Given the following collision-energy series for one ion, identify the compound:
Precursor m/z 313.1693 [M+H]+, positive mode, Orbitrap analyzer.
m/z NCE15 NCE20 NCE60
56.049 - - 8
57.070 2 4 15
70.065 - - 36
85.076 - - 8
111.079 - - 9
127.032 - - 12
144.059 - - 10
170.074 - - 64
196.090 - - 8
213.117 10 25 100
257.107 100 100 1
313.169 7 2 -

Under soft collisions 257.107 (C10H17N4O2S+) leads; under hard collisions 213.117 (C9H17N4S+) leads.
Q: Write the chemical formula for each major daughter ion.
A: 257.107 C10H17N4O2S+, 213.117 C9H17N4S+, 170.074 C7H12N3S+, 127.032 C5H7N2S+, 70.065 C4H8N+, 57.070 C4H9+
Q: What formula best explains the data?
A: C14H24N4O2S
Q: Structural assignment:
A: CC(C)c1nnc(N2CCN(C(=O)OC(C)(C)C)CC2)s1
